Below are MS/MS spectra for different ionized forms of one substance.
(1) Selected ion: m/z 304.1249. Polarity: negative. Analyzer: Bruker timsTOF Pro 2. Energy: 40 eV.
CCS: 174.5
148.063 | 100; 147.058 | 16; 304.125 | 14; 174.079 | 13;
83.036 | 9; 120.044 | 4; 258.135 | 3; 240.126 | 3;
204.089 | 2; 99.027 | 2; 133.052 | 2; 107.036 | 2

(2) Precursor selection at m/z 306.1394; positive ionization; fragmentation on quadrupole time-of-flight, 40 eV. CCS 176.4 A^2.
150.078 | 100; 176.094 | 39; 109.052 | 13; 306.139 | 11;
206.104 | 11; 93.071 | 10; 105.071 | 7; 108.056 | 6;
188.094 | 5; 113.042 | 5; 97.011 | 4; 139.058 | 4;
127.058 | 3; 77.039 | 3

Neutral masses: 305.1322 from 304.1249 as [M-H]-, 305.1321 from 306.1394 as [M+H]+.
Which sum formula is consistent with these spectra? C14H19N5OS
For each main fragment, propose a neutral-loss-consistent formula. from the [M+H]+ precursor, 206.104 C9H12N5O+; 176.094 C8H10N5+; 150.078 C6H8N5+; 105.071 C8H9+; 93.071 C7H9+
Annotated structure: Cc1cc(NC2CCOC3(CCSC3)C2)n2ncnc2n1
